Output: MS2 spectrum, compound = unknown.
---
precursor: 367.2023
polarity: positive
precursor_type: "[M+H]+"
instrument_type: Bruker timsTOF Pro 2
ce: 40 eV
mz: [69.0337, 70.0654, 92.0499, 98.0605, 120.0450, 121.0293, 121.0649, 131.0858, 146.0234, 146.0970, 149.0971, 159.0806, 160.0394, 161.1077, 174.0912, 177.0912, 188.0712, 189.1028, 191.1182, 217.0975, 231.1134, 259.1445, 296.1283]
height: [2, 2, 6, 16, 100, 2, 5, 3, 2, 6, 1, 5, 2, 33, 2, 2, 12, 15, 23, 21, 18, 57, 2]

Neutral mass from [M+H]+: 367.2023 - 1.0073 = 366.1950 Da.
52 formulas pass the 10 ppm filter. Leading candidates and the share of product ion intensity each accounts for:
C15H26N8OS 0.0 ppm, 99%
C22H26N2O3 +1.9 ppm, 100%
C17H27ClN6O +4.2 ppm, 100%
C16H27N6O2P +4.7 ppm, 100%
C15H23FN8O2 +6.1 ppm, 100%
Tie-break: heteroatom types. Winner C22H26N2O3 (+1.9 ppm, RDBE 11); runner-up C17H27ClN6O needs more element kinds.
Consistent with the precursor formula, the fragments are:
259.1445 C15H19N2O2+, loss of C7H8O
217.0975 C12H13N2O2+, loss of C10H14O
191.1182 C11H15N2O+, loss of C11H12O2
161.1077 C10H13N2+, loss of C12H14O3
120.0450 C7H6NO+, loss of C15H21NO2
Which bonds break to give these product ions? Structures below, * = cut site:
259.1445 *CCCC(=O)Nc1ccc(C(=O)N2CCCC2)cc1
217.0975 *C(=O)Nc1ccc(C(=O)N2CCCC2)cc1
191.1182 *Nc1ccc(C(=O)N2CCCC2)cc1
On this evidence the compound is 4-(4-methylphenoxy)-N-[4-(pyrrolidine-1-carbonyl)phenyl]butanamide (C22H26N2O3), SMILES Cc1ccc(OCCCC(=O)Nc2ccc(C(=O)N3CCCC3)cc2)cc1.
